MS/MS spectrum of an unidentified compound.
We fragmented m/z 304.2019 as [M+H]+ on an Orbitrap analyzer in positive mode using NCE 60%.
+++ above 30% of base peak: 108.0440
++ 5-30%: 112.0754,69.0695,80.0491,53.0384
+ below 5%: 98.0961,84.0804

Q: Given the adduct [M+H]+, what is the neutral mass? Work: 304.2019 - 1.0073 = 303.1946 Da.
6 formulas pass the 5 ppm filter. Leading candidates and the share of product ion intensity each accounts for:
C17H25N3O2 -0.2 ppm, 100%
C10H25N9S -2.4 ppm, 21%
C12H26ClN7 +2.6 ppm, 21%
C14H26FN3O3 -3.9 ppm, 32%
C10H22FN9O +4.9 ppm, 100%
Coverage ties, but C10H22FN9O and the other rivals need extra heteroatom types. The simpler C17H25N3O2 is right (-0.2 ppm; RDBE 7).
Product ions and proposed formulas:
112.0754 C6H10NO+, loss of C11H16N2O
108.0440 C6H6NO+, loss of C11H20N2O
98.0961 C6H12N+, loss of C11H14N2O2
80.0491 C5H6N+, loss of C12H20N2O2
69.0695 C5H9+, loss of C12H17N3O2
53.0384 C4H5+, loss of C13H21N3O2
Match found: C17H25N3O2 / Cn1cccc1C(=O)N1CCC(C(=O)N2CCCCC2)CC1
